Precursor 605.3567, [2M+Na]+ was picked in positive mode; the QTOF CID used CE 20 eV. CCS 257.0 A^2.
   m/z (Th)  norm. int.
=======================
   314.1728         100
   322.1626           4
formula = C17H25NO3
fragments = 314.1728 C17H25NNaO3+
rdbe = 6
